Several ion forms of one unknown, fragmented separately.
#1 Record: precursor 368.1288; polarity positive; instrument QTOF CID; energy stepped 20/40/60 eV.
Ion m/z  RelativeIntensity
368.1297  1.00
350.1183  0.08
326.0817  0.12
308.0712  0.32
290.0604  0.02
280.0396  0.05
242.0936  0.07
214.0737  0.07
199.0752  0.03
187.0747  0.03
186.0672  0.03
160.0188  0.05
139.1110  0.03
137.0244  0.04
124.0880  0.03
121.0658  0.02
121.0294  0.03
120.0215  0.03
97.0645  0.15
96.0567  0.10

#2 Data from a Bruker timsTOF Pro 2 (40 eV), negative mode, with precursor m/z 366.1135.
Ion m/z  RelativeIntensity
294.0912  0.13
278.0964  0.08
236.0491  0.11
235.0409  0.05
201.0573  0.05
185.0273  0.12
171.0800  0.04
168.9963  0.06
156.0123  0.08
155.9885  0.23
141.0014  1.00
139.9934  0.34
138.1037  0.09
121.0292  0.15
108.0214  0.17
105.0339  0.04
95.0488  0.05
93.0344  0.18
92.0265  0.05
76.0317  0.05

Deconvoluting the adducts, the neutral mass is 367.1215 from 368.1288 as [M+H]+; 367.1208 from 366.1135 as [M-H]-.
Q: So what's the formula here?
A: C16H21N3O5S
Q: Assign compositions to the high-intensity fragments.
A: from the [M-H]- precursor, 155.9885 C4H2N3O2S-; 141.0014 C6H5O2S-; 139.9934 C4H2N3OS-; 121.0292 C7H5O2-; 93.0344 C6H5O-
Q: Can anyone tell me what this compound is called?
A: 2-ethoxy-5-{[5-methyl-1-(propan-2-yl)-1H-pyrazol-3-yl]sulfamoyl}benzoic acid
Q: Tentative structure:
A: CCOc1ccc(S(=O)(=O)Nc2cc(C)n(C(C)C)n2)cc1C(=O)O
